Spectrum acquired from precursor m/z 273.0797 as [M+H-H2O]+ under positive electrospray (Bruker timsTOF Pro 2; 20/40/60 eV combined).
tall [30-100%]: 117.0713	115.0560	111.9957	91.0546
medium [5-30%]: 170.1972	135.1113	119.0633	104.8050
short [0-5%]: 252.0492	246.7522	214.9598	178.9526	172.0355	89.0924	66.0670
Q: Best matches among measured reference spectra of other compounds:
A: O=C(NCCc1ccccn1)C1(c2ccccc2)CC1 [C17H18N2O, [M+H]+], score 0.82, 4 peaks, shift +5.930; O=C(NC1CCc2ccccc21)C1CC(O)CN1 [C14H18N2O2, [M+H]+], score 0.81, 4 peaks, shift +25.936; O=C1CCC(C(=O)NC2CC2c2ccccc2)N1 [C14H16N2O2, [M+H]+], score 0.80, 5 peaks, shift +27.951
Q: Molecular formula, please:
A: C15H15ClN2O2
Q: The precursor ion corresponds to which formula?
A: C15H14ClN2O+
Q: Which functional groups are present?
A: amide, alcohol, benzene ring, pyridine, aryl chloride
Q: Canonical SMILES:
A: O=C(NCC(CO)c1ccccc1)c1ccc(Cl)cn1
Q: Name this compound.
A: 5-chloro-N-(3-hydroxy-2-phenylpropyl)pyridine-2-carboxamide
